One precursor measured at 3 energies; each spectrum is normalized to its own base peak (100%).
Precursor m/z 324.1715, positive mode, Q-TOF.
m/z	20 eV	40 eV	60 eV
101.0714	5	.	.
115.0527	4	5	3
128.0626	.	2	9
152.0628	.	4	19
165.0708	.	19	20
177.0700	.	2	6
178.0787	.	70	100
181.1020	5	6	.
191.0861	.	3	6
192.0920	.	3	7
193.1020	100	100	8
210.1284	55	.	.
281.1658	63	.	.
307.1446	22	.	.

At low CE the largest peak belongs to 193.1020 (C15H13+); by high CE, 178.0787 (C14H10+) is largest.
- Precursor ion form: [M+H]+
- Based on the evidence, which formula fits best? C19H21N3O2
- Resolved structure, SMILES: N(C(N)=O)C(C)C(=O)N1CC=C(c2cccc3ccccc23)CC1
